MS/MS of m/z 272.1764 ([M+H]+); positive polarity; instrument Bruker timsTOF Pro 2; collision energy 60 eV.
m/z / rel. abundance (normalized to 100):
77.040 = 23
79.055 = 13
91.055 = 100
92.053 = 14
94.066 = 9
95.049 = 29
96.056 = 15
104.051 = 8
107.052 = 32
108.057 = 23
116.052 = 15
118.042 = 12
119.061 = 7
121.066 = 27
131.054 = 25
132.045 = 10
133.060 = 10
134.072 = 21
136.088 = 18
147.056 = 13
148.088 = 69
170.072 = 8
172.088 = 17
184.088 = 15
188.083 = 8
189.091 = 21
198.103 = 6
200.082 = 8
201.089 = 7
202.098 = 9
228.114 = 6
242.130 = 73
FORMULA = C16H21N3O
FRAGMENTS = 242.130 C14H16N3O+; 148.088 C8H10N3+; 121.066 C8H9O+; 108.057 C5H6N3+; 107.052 C7H7O+; 95.049 C6H7O+; 91.055 C7H7+; 77.040 C6H5+
SMILES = COc1ccccc1Cc1nnc2n1CC(C)(C)CC2
